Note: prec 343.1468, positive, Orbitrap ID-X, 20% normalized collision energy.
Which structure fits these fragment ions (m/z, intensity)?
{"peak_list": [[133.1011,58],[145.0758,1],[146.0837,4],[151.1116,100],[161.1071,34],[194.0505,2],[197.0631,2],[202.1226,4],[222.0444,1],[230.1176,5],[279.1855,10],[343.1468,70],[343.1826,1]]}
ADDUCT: [M+H]+
PRECURSOR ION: C19H23N2O2S+
FORMULA: C19H22N2O2S
RDBE: 10
GROUPS: benzene ring, imidazole
SMILES: Cc1cc2ncn(S(=O)(=O)c3c(C)c(C)cc(C)c3C)c2cc1C
